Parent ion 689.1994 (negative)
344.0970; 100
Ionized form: [2M-H]-
State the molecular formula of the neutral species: C18H19NO4S
Determine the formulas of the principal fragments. 344.0970 C18H18NO4S-
Instrument: Bruker timsTOF Pro 2
Which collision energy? 20 eV
Collision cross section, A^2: 253.1
